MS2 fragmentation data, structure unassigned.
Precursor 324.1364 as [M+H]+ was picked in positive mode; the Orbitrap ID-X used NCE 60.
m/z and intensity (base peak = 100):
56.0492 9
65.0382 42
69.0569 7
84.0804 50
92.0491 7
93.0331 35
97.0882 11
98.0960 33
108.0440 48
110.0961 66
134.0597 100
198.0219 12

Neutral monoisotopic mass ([M+H]+): 324.1364 - 1.0073 = 323.1291 Da
Candidates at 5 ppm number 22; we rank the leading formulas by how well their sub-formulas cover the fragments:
C15H21N3O3S -3.8 ppm, 100%
C13H15F2N7O -4.6 ppm, 100%
C17H22ClNO3 +0.9 ppm, 97%
C16H22NO4P +1.5 ppm, 97%
C15H18FN3O4 +3.1 ppm, 97%
Peak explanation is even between C15H21N3O3S and C13H15F2N7O. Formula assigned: C15H21N3O3S (-3.8 ppm, RDBE 7).
Formulas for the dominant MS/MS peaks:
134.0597 C8H8NO+, loss of C7H14N2O2S
110.0961 C7H12N+, loss of C8H10N2O3S
98.0960 C6H12N+, loss of C9H10N2O3S
84.0804 C5H10N+, loss of C10H12N2O3S
65.0382 C5H5+, loss of C10H17N3O3S
Which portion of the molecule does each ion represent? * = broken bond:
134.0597 *c1ccc(NC(C)=O)cc1
110.0961 *CC(C*)N1CCCC1
84.0804 *C(*)N1CCCC1
We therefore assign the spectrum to CC(=O)Nc1ccc(S(=O)(=O)N2CC(N3CCCC3)C2)cc1, a compound of formula C15H21N3O3S.
